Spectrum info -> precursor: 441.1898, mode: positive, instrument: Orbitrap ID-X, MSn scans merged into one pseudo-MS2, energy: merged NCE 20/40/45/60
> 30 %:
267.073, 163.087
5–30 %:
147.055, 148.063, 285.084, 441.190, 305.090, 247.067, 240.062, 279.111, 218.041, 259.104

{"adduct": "[M+H]+", "candidate_formulas": "C24H23F3N4O (+0.3 ppm), C14H29F5N6S2 (+2.3 ppm), C21H30ClFN4OS (+2.8 ppm); 96 CHNOPSFCl formulas within 5 ppm", "formula": "C24H23F3N4O", "precursor_ion": "C24H24F3N4O+", "fragments": "305.090 C16H12F3N2O+; 285.084 C16H11F2N2O+; 279.111 C15H14F3N2+; 267.073 C16H9F2N2+; 240.062 C15H8F2N+; 163.087 C9H11N2O+; 148.063 C8H8N2O+; 147.055 C8H7N2O+", "smiles": "CC(C)c1ccc(NC(=O)c2c(-c3cc(F)ccc3F)ccnc2N2CCC(F)C2)cn1", "name": "Nav1.1 activator 1"}
